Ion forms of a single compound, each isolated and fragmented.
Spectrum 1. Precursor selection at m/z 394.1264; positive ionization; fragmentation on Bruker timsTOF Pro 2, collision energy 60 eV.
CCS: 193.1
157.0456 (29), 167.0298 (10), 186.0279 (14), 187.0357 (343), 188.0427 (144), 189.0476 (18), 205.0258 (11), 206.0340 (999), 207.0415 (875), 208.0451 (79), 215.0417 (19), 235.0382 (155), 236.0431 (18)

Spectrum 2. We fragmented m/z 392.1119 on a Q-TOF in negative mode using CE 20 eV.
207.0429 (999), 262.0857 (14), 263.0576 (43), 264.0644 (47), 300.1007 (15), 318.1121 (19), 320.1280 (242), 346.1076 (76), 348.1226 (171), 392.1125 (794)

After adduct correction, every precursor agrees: 393.1191 from 394.1264 as [M+H]+, 393.1192 from 392.1119 as [M-H]-.
FORMULA	C20H18F3NO4
FRAGMENTS	from the [M-H]- precursor, 348.1226 C19H17F3NO2-, 346.1076 C19H15F3NO2-, 320.1280 C18H17F3NO-, 264.0644 C14H9F3NO-, 207.0429 C12H6F3-
SMILES	O=C(O)CN(C(=O)c1ccc(-c2cc(F)c(F)c(F)c2)cc1)C1CCOCC1
